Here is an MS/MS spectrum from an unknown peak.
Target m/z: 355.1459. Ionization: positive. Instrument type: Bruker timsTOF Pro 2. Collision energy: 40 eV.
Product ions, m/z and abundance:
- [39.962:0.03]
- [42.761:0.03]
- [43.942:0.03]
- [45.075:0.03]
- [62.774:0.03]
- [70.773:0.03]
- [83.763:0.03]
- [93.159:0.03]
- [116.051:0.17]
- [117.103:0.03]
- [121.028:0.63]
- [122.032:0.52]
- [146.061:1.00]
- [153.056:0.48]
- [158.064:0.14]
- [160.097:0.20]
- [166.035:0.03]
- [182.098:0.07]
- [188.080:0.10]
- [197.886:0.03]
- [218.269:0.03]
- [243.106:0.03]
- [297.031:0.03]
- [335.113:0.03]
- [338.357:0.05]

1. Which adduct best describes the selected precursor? [M+H]+
2. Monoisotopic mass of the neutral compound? 354.1380
3. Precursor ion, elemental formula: C20H20FN2O3+
4. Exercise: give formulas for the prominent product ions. 121.028 C7H5O2+
5. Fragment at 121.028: C7H5O2+
6. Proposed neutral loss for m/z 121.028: C13H15FN2O
7. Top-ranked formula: C20H19FN2O3
8. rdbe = 12
9. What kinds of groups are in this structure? amide, phenol, benzene ring, pyrrolidine, aryl fluoride
10. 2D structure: O=C(C1CCCN1C(=O)c1ccccc1O)N1CCc2c(F)cccc21
11. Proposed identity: 2-[2-(4-fluoro-2,3-dihydro-1H-indole-1-carbonyl)pyrrolidine-1-carbonyl]phenol
